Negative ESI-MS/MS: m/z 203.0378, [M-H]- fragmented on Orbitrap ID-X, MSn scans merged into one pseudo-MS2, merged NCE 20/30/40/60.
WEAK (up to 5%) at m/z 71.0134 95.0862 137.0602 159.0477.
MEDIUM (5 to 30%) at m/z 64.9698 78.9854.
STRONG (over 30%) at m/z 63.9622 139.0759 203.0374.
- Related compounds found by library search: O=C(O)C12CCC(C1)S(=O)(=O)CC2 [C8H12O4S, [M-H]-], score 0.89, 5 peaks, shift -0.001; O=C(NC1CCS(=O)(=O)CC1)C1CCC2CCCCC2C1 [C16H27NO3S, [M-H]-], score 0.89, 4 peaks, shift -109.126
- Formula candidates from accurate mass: C9H5FN4O (+1.7 ppm), C8H12O4S (-2.7 ppm), C6H6F2N4O2 (-3.9 ppm), C9H13FS2 (+3.9 ppm); 6 CHNOPSFCl formulas within 5 ppm
- What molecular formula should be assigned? C8H12O4S
- Major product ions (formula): 159.0477 C7H11O2S-, 139.0759 C8H11O2-, 78.9854 CH3O2S-, 64.9698 HO2S-, 63.9622 O2S-
- Annotated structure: O=C(O)C1CC12CCS(=O)(=O)CC2
